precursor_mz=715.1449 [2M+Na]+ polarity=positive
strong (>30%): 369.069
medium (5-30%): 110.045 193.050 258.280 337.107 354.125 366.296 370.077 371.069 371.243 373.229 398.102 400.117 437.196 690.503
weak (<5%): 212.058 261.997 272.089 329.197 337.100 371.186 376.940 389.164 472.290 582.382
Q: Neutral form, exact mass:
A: 346.0787
Q: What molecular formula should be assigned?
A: C17H15FN2O3S
Q: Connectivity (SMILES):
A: O=S(=O)(Cc1noc2ccccc12)N1CCc2cc(F)ccc2C1
Q: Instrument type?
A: Bruker timsTOF Pro 2
Q: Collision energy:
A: stepped 20/40/60 eV
Q: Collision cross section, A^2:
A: 240.1
